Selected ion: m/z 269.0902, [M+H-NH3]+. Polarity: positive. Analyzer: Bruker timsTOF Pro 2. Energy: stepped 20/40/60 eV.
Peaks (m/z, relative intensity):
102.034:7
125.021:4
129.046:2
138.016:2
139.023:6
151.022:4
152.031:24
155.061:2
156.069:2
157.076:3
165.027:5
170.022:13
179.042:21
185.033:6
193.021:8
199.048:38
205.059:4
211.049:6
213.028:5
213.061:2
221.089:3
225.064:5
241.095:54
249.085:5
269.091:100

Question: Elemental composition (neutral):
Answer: C13H14F3N3O
Question: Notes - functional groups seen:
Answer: amide; aniline nitrogen; nitrile; benzene ring; trifluoromethyl
Question: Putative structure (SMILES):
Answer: c1(NCC(C)(C)C(N)=O)ccc(C#N)c(C(F)(F)F)c1
